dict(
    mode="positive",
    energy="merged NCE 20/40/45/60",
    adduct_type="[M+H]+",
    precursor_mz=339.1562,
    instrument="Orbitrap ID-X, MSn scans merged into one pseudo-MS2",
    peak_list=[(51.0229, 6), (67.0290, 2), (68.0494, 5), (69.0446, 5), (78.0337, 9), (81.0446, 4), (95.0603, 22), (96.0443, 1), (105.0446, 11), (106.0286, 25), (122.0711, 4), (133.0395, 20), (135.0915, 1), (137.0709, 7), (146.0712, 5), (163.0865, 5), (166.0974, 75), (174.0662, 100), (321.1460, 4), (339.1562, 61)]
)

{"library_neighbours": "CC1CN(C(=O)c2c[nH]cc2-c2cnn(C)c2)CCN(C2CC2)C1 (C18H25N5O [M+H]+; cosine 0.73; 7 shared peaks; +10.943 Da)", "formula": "C17H18N6O2", "precursor_ion": "C17H19N6O2+", "groups": "amide; benzene ring; morpholine; imidazole; pyrimidine", "smiles": "Cc1nc2ccc(NC(=O)c3cc(N4CCOCC4)ncn3)cc2[nH]1"}
